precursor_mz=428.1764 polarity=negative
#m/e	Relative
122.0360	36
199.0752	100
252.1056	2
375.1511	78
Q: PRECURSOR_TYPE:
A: [M-H]-
Q: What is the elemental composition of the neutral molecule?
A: C21H27N5O3S
Q: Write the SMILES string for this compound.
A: Cc1cc(NC(=O)c2ccc(S(=O)(=O)N(C)C3CCCCC3)cc2)n(CCC#N)n1
Q: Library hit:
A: N-[1-(2-cyanoethyl)-3-methyl-1H-pyrazol-5-yl]-4-[cyclohexyl(methyl)sulfamoyl]benzamide
Q: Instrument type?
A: Bruker timsTOF Pro 2
Q: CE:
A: 40 eV
Q: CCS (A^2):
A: 211.9
